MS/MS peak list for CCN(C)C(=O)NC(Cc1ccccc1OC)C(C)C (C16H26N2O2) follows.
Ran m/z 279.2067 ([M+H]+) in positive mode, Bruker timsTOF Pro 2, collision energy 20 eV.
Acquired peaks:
279.207 (22, C16H27N2O2+), 121.065 (100, C8H9O+), 103.087 (54, C4H11N2O+), 91.055 (6, C7H7+), 86.061 (22, C4H8NO+)
CCS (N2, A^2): 165.4
